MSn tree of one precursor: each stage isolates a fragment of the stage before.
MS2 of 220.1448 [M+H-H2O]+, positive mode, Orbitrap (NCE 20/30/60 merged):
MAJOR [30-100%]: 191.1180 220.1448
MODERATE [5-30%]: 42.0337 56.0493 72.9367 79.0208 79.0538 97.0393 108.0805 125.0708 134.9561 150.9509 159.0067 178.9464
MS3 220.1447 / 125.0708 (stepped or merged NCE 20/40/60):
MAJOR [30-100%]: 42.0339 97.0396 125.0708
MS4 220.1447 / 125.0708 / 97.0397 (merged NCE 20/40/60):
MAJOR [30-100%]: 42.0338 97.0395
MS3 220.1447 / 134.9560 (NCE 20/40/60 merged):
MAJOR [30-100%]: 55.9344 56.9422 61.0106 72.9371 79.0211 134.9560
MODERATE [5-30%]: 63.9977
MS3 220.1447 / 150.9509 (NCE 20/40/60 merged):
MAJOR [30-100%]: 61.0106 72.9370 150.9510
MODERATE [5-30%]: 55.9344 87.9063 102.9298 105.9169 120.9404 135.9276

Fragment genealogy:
C12H18N3O+, minus C6H9N gives C6H9N2O+, minus C2H4 gives C4H5N2O+
FORMULA: C12H19N3O2
SMILES: O1c2cn(CC)nc2C(O)CC12CCNCC2
